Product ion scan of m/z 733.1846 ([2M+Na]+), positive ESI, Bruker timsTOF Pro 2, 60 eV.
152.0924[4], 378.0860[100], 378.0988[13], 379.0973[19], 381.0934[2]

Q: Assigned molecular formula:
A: C18H17N3O3S
